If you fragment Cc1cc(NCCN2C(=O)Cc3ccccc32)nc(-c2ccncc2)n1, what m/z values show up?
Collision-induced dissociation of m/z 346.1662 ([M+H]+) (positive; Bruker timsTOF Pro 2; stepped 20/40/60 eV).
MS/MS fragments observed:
{"peaks": {"346.1668": [999, "C20H20N5O+"], "132.0814": [430, "C9H10N+"], "187.0982": [254, "C10H11N4+"], "160.0763": [228, "C10H10NO+"], "105.0451": [170, "C6H5N2+"], "213.1139": [149, "C12H13N4+"], "117.0576": [149, "C8H7N+"], "91.0547": [106, "C7H7+"], "199.0982": [102, "C11H11N4+"], "328.1567": [80, "C20H18N5+"], "171.0794": 57, "159.0797": 45, "200.1062": 44, "158.0719": [42, "C9H8N3+"], "170.0720": [38, "C10H8N3+"]}}
